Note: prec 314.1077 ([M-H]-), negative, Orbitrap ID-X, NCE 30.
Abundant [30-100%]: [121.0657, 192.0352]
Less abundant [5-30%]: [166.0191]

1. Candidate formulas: C15H17N5OS (-1.3 ppm), C9H16F3N5O4 (-1.5 ppm), C10H20F2N3O4P (-3.1 ppm); 20 CHNOPSFCl formulas within 5 ppm
2. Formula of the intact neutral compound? C15H17N5OS
3. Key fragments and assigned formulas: 192.0352 C7H6N5S-, 166.0191 C5H4N5S-, 121.0657 C8H9O-
4. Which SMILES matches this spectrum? Cc1ccc(OCCSc2nc3ncnc(N)c3[nH]2)cc1C
